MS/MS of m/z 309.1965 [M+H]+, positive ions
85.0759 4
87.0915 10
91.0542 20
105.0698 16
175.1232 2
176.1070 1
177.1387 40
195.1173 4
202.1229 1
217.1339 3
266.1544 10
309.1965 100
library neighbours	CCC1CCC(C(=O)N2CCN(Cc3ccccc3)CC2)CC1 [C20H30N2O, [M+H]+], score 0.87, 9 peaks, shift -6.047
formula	C20H24N2O
fragments	177.1387 C11H17N2+; 105.0698 C8H9+; 91.0542 C7H7+
diagnostic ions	91.0542 = benzyl/tropylium
rdbe	10
smiles	CC(C(=O)N1CCN(Cc2ccccc2)CC1)c1ccccc1
instrument	Orbitrap ID-X
collision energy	NCE 20%
